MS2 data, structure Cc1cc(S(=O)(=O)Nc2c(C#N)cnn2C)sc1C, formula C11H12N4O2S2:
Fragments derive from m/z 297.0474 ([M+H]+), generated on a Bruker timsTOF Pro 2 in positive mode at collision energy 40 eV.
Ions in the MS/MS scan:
# over 30%
99.027 [C5H7S+],111.027 [C6H7S+],127.022
# 5 to 30%
65.039,67.054,79.030 [C4H3N2+],121.051 [C5H5N4+],174.988 [C6H7O2S2+]
# up to 5%
77.039,94.040 [C4H4N3+],113.024,123.067 [C5H7N4+],158.993 [C6H7OS2+],185.013 [C5H5N4O2S+]
CCS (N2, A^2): 164.4
